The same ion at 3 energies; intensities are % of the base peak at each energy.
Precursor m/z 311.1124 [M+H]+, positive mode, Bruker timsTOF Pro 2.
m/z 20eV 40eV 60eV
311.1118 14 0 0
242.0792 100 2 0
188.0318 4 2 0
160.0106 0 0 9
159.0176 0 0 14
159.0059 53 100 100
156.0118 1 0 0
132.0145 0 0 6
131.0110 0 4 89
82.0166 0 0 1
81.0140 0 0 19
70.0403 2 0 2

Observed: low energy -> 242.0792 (C12H11F3NO+) base peak; high energy -> 159.0059 (C7H2F3O+) base peak.
Question: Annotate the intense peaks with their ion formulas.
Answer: 242.0792 C12H11F3NO+, 159.0059 C7H2F3O+, 131.0110 C6H2F3+
Question: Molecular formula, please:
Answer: C14H13F3N4O
Question: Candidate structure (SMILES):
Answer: O=C(c1ccc(F)c(F)c1F)N1CCC(n2ccnn2)CC1
